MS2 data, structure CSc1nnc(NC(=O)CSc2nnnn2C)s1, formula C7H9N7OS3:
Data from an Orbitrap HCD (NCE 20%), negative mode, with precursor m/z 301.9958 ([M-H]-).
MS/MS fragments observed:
55.030 667
57.975 445 CNS-
112.981 434 C3HN2OS-
115.008 188 C2H3N4S-
197.024 282
217.951 232 C5H4N3OS3-
228.012 324 C5H6N7S2-
301.995 999 C7H8N7OS3-
